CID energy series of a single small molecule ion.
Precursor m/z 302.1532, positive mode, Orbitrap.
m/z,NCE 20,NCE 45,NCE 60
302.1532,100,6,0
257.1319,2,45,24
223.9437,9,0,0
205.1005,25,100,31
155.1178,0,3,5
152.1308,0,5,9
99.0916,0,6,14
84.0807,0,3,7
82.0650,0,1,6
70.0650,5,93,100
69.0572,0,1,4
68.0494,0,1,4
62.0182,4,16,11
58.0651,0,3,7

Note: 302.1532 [C13H24N3O3S+] is the top peak at low CE, replaced by 70.0650 [C4H8N+] once the energy is high.
1. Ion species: [M+H]+
2. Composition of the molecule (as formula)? C13H23N3O3S
3. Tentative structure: O=C1NCCCC1N1CCCN(S(=O)(=O)C2CC2)CC1
